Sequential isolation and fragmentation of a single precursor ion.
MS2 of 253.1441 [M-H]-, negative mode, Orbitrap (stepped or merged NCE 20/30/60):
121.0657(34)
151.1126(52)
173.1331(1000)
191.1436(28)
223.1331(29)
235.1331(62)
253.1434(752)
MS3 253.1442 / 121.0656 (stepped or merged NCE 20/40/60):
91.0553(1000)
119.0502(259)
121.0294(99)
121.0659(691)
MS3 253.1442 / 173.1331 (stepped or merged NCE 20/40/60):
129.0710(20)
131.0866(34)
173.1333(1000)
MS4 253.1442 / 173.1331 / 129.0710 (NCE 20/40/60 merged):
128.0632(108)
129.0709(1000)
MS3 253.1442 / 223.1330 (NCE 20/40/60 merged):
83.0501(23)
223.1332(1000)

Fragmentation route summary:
C14H21O4-, minus C6H12O3 gives C8H9O-
C14H21O4-, minus CH4O4 gives C13H17-, minus C3H8 gives C10H9-
C14H21O4-, minus CH2O gives C13H19O3-
{"formula": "C14H22O4", "np_class": "Terpenoids; Sesquiterpenoids", "smiles": "O=C(O)C(=CC1C=C(CO)CCC1C(C)C)CO", "name": "Gliocladic acid", "main_genus": "Hypocrea"}
